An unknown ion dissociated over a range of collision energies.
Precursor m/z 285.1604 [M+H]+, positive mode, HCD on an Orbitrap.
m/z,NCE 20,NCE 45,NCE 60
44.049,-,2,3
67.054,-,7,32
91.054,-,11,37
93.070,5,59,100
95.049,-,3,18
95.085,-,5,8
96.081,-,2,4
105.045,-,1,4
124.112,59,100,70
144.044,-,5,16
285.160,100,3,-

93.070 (C7H9+) becomes the base peak at high energy, while 285.160 (C17H21N2O2+) holds that role at low energy.
1. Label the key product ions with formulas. 144.044 C9H6NO+; 124.112 C8H14N+; 95.049 C6H7O+; 93.070 C7H9+; 91.054 C7H7+; 67.054 C5H7+
2. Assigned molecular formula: C17H20N2O2
3. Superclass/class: Organoheterocyclic compounds > Indoles and derivatives > Indolecarboxylic acids and derivatives
4. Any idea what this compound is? tropisetron
5. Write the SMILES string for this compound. CN1C2CCC1CC(OC(=O)c1c[nH]c3ccccc13)C2
